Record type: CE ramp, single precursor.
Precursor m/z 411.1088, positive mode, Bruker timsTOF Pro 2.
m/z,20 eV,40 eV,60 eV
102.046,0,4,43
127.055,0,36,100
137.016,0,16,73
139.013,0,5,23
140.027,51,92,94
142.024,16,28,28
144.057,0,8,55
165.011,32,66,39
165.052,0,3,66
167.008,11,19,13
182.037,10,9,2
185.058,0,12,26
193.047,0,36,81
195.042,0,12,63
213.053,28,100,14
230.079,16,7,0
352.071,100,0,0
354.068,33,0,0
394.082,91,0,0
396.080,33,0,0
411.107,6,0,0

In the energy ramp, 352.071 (C18H14ClF3NO+) starts as the base peak and 127.055 (C10H7+) ends as it.
Adduct: [M+H]+
Fragments: 394.082 C20H16ClF3NO2+; 352.071 C18H14ClF3NO+; 230.079 C11H11F3NO+; 213.053 C11H8F3O+; 185.058 C10H8F3+; 182.037 C9H9ClNO+; 165.011 C9H6ClO+; 140.027 C7H7ClN+
Formula: C20H18ClF3N2O2
Smiles: NC(=O)CC(NC(=O)C1CC1c1ccc(C(F)(F)F)cc1)c1cccc(Cl)c1
